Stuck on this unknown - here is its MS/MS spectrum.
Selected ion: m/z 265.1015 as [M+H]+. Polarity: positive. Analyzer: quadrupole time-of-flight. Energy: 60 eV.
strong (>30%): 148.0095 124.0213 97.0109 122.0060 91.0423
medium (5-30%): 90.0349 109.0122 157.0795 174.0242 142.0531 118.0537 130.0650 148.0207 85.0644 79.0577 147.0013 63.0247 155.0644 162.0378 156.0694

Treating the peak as [M+H]+ leaves a neutral of 265.1015 - 1.0073 = 264.0942 Da.
Candidates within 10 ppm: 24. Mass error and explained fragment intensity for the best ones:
C13H16N2O2S +3.7 ppm, 93%
C5H12F4N6O2 -5.9 ppm, 64%
C10H14F2N2O4 +7.8 ppm, 85%
C6H16F3N4O2P -7.9 ppm, 76%
Going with C13H16N2O2S here - most fragments fit it, +3.7 ppm off, RDBE 7.
Consistent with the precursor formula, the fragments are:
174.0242 C9H6N2S+, loss of C4H11O2
148.0095 C7H4N2S+, loss of C6H13O2
124.0213 C6H6NS+, loss of C7H11NO2
122.0060 C6H4NS+, loss of C7H13NO2
109.0122 C6H5S+, loss of C7H12N2O2
91.0423 C6H5N+, loss of C7H12NO2S
90.0349 C6H4N+, loss of C7H13NO2S
Substructures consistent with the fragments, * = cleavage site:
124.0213 *Nc1sc(CC)cc1*
122.0060 *Cc1cc(C#N)c(*)s1
109.0122 *c1cc(CC)sc1*
Record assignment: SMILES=CCc1cc(C#N)c(NC(=O)C(OC)C2CC2)s1; formula=C13H16N2O2S
